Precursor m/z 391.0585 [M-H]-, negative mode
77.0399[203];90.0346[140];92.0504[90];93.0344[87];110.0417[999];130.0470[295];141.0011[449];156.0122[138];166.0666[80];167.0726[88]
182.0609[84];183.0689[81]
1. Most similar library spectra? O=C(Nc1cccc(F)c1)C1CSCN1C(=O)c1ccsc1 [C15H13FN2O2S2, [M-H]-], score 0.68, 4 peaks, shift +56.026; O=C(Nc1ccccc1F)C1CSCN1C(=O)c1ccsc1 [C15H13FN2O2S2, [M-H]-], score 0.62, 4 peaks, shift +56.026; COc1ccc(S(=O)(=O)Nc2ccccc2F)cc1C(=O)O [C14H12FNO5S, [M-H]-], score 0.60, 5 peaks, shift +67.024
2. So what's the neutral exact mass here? 392.0654
3. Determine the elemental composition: C15H15F3N2O5S
4. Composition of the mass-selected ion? C15H14F3N2O5S-
5. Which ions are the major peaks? 141.0011 C6H5O2S-; 130.0470 C6H6F2N-; 110.0417 C6H5FN-
6. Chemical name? 4-({2-oxo-2-[4-(trifluoromethyl)-1,2,3,6-tetrahydropyridin-1-yl]ethyl}sulfamoyl)benzoic acid
7. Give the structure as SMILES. O=C(O)c1ccc(S(=O)(=O)NCC(=O)N2CC=C(C(F)(F)F)CC2)cc1
8. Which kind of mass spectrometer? Bruker timsTOF Pro 2
9. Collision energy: 60 eV
10. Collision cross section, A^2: 177.8
